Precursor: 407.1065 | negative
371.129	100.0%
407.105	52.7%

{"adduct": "[M+Cl]-", "candidate_formulas": "C19H23F3O2S (0.0 ppm), C17H17F5N4 (-0.6 ppm), C13H25FN2O7S (+1.2 ppm), C13H23ClF2N4O4 (-1.3 ppm); 50 CHNOPSFCl formulas within 5 ppm", "formula": "C17H17F5N4", "fragments": "371.129 C17H16F5N4-", "neutral_losses": "ClH (hydrogen chloride) to 371.129", "class": "Organoheterocyclic compounds > Piperidines > Benzylpiperidines", "smiles": "Fc1ccc(CN2CCC(Nc3ccc(C(F)(F)F)nn3)CC2)cc1F", "instrument": "Orbitrap ID-X", "collision_energy": "NCE 20"}
